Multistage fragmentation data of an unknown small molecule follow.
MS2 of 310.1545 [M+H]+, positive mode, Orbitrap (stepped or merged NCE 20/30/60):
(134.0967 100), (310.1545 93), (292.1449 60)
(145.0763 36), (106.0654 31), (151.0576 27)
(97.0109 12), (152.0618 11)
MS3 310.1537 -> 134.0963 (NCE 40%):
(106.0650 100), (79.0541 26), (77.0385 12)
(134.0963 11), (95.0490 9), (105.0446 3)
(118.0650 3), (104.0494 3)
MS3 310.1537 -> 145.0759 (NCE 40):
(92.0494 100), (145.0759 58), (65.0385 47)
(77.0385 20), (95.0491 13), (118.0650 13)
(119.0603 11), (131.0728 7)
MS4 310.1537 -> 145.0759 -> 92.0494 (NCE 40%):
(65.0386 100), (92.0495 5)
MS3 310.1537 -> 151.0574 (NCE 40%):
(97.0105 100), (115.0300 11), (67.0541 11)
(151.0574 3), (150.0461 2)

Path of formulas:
C18H20N3O2+ -(C9H8N2O2)-> C9H12N+
C18H20N3O2+ -(C9H11NO2)-> C9H9N2+ -(C3H3N)-> C6H6N+
1. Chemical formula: C18H19N3O2
2. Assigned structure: c1ccc(N(CC)C(=O)Cn2c(CO)nc3ccccc32)cc1
